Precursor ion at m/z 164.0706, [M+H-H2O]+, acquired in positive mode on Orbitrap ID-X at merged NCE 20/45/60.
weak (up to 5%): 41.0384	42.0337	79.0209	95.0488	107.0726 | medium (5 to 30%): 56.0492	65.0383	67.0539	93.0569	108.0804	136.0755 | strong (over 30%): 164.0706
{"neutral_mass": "181.0739", "precursor_ion": "C9H10NO2+", "neutral_losses": "CO (carbon monoxide) to 136.0755", "formula": "C9H11NO3", "rdbe": "5", "smiles": "CC1CCc2onc(C(=O)O)c2C1"}
